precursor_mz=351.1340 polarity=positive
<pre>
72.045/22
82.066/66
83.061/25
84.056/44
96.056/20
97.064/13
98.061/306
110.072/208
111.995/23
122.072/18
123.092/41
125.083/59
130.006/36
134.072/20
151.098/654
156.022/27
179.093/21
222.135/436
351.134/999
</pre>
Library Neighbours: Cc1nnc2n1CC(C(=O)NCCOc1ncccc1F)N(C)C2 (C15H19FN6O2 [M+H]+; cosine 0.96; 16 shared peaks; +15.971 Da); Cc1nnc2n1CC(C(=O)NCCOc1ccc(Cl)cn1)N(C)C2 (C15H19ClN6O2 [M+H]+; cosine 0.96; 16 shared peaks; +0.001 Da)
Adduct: [M+H]+
Candidate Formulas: C16H22F3O3P (+2.4 ppm), C15H19ClN6O2 (+2.6 ppm), C9H20F2N4O8 (+5.2 ppm); 87 CHNOPSFCl formulas within 10 ppm
Formula: C15H19ClN6O2
Groups: amide; tertiary amine; pyridine; aryl chloride
Smiles: Cc1nnc2n1CC(C(=O)NCCOc1ncccc1Cl)N(C)C2
Name: N-{2-[(3-chloropyridin-2-yl)oxy]ethyl}-3,7-dimethyl-5H,6H,7H,8H-[1,2,4]triazolo[4,3-a]pyrazine-6-carboxamide
Instrument: Bruker timsTOF Pro 2
Collision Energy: 20/40/60 eV combined
Ccs: 174.7
